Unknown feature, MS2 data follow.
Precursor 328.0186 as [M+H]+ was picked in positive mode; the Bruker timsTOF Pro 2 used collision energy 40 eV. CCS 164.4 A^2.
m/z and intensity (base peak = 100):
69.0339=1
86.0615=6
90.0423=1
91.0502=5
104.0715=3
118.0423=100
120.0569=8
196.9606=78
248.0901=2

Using [M+H]+, the arithmetic 328.0186 - 1.0073 gives 327.0113 Da for M.
The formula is C13H14BrNO4 (+2.2 ppm, RDBE 7).
The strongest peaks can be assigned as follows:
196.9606 C8H6BrO+, loss of C5H9NO3
120.0569 C8H8O+, loss of C5H7BrNO3
118.0423 C8H6O+, loss of C5H9BrNO3
104.0715 C4H10NO2+, loss of C9H5BrO2
86.0615 C4H8NO+, loss of C9H7BrO3
Match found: C13H14BrNO4 / O=C(NC1COCC1O)C1COc2ccc(Br)cc21
